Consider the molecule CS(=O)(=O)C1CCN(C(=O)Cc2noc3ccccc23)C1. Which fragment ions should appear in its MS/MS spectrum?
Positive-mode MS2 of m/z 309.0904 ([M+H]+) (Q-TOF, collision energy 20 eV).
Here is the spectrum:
>30%: 309.091 [C14H17N2O4S+],150.059 [C5H12NO2S+] | 5-30%: 152.055,132.045 [C8H6NO+] | <5%: 160.040 [C9H6NO2+]
CCS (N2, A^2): 167.9
